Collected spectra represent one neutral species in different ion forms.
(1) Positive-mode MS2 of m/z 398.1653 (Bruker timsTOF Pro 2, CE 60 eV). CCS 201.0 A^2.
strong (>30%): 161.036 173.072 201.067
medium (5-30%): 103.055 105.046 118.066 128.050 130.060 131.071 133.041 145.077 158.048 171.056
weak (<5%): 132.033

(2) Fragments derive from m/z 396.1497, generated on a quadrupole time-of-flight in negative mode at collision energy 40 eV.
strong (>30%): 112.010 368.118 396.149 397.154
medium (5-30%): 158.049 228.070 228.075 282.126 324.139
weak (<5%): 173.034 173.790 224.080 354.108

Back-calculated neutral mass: 397.1580 from 398.1653 as [M+H]+; 397.1570 from 396.1497 as [M-H]-.
Neutral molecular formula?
C20H23N5O2S
Major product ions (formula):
from the [M+H]+ precursor, 201.067 C11H9N2O2+, 173.072 C10H9N2O+, 161.036 C8H5N2O2+, 145.077 C9H9N2+, 133.041 C7H5N2O+
Compound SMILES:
C1CC(Nc2nc(C)cs2)CCN1C(=O)c1ccc2c(c1)[nH]c(=O)n2C1CC1
